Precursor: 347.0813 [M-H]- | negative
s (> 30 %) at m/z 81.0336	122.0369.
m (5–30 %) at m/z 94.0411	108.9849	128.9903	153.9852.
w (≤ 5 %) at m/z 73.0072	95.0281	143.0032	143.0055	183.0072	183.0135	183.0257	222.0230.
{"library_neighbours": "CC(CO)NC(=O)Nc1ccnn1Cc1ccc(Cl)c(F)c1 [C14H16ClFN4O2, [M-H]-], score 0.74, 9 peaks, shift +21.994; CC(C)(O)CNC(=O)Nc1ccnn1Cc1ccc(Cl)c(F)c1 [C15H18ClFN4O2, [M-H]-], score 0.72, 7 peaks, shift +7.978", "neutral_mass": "348.0902", "formula": "C15H14ClFN6O", "smiles": "Cc1n[nH]cc1NC(=O)Nc1ccnn1Cc1ccc(Cl)c(F)c1", "instrument": "Bruker timsTOF Pro 2", "collision_energy": "60 eV", "ccs": "183.2"}
